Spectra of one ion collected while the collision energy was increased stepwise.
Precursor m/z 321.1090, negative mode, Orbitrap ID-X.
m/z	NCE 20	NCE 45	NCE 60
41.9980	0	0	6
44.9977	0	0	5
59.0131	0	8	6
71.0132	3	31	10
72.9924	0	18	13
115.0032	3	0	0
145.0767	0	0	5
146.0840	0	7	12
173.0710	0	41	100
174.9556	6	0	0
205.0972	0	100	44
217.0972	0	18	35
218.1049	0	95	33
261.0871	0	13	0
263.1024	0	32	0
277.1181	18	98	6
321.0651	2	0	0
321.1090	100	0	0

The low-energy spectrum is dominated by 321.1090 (C15H17N2O6-), the high-energy spectrum by 173.0710 (C10H9N2O-).
{"adduct": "[M-H]-", "formula": "C15H18N2O6", "smiles": "COC(=O)N1CCCc2cc(NC(=O)COCC(=O)O)ccc21"}
